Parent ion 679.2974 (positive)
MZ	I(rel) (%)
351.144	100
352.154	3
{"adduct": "[2M+Na]+", "neutral_mass": "328.1535", "formula": "C17H20N4O3", "groups": "amide; benzene ring; pyrimidine", "smiles": "CCCC1c2ccccc2CCN1C(=O)c1[nH]c(=O)[nH]c(=O)c1N", "instrument": "Bruker timsTOF Pro 2", "collision_energy": "20/40/60 eV combined", "ccs": "251.5"}
